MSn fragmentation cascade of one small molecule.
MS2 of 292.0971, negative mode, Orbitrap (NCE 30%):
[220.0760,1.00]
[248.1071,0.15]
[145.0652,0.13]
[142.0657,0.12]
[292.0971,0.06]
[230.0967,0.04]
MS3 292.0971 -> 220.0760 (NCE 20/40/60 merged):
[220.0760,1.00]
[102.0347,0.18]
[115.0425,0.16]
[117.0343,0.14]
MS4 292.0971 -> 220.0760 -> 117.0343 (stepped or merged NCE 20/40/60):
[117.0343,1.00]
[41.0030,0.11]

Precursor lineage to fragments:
C18H14NO3- -(C3H4O2)-> C15H10NO-
ADDUCT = [M-H]-
FORMULA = C18H15NO3
SMILES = O=C(O)CCc1nc(-c2ccccc2)c(-c2ccccc2)o1
NAME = oxaprozin
